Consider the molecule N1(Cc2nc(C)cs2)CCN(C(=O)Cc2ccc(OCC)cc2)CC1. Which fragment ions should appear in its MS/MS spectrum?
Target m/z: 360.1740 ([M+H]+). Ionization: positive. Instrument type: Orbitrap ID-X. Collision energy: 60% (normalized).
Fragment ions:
44.050  4.9 <C2H6N+>
56.049  11.4 <C3H6N+>
58.065  2.1 <C3H8N+>
70.065  14.2 <C4H8N+>
82.065  2.2 <C5H8N+>
84.068  3.4 <C4H8N2+>
87.092  2.3 <C4H11N2+>
99.092  100.0 <C5H11N2+>
107.049  32.9 <C7H7O+>
112.022  13.1 <C5H6NS+>
135.081  30.7 <C9H11O+>
139.051  5.7
206.119  4.4 <C12H16NO2+>
218.065  2.6
261.161  2.7 <C15H21N2O2+>
